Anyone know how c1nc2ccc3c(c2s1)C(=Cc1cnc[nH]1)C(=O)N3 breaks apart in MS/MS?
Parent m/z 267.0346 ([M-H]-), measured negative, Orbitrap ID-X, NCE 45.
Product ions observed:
<pre>
- mz:41.998 int:1000 (CNO-)
- mz:57.975 int:25
- mz:67.030 int:90 (C3H3N2-)
- mz:206.059 int:57
- mz:207.067 int:22
- mz:224.028 int:84 (C12H6N3S-)
- mz:226.007 int:40
- mz:233.046 int:121
- mz:235.061 int:68
- mz:267.033 int:163 (C13H7N4OS-)
</pre>
